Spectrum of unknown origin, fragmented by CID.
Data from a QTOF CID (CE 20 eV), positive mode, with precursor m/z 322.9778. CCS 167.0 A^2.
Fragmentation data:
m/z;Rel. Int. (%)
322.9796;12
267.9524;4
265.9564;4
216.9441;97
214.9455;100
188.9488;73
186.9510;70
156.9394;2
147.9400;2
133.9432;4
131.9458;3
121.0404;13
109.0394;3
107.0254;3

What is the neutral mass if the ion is [M+H]+? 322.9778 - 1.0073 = 321.9705 Da.
Elemental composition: C11H7BrN4O3, +1.2 ppm, RDBE 10.
Main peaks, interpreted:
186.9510 C5H4BrN2O+, loss of C6H4N2O2
121.0404 C6H5N2O+, loss of C5H3BrN2O2
107.0254 C5H3N2O+, loss of C6H5BrN2O2
Substructures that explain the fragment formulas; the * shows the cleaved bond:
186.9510 *Cn1cncc(Br)c1=O
107.0254 *Cn1cncc(*)c1=O
Hit: 5-bromo-3-{[3-(furan-2-yl)-1,2,4-oxadiazol-5-yl]methyl}-3,4-dihydropyrimidin-4-one, C11H7BrN4O3, O=c1c(Br)cncn1Cc1nc(-c2ccco2)no1
